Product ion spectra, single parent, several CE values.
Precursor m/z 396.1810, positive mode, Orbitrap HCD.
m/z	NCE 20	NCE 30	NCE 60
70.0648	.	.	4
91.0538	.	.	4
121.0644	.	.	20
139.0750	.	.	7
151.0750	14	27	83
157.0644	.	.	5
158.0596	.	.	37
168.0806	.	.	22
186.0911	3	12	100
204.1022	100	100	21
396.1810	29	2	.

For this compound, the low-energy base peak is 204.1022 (C12H14NO2+) and the high-energy base peak is 186.0911 (C12H12NO+).
{"adduct": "[M+H]+", "fragments": "204.1022 C12H14NO2+; 186.0911 C12H12NO+; 168.0806 C12H10N+; 158.0596 C10H8NO+; 151.0750 C9H11O2+; 121.0644 C8H9O+", "formula": "C23H25NO5", "smiles": "COc1ccc(CCC(=O)N2CCCC3(C2)OC(=O)c2ccccc23)c(OC)c1"}
